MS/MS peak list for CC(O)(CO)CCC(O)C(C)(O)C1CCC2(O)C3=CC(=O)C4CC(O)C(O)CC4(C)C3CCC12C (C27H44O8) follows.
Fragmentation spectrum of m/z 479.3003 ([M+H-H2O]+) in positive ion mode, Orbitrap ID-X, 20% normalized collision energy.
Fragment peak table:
strong (>30%): 163.0390 301.1805 443.2799
medium (5-30%): 115.0755 461.2901
